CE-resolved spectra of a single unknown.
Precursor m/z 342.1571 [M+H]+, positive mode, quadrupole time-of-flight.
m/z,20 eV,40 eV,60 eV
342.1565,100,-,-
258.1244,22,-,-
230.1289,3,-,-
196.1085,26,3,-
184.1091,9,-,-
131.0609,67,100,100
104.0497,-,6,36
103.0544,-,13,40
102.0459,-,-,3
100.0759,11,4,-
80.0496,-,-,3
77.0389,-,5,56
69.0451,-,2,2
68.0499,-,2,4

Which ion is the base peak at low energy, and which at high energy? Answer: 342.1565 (C17H20N5O3+) and 131.0609 (C8H7N2+), respectively.
{"fragments": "258.1244 C14H16N3O2+; 196.1085 C9H14N3O2+; 131.0609 C8H7N2+; 100.0759 C5H10NO+; 77.0389 C6H5+", "formula": "C17H19N5O3", "smiles": "COC1CC(c2nc(C)no2)N(C(=O)Cn2ncc3ccccc32)C1"}
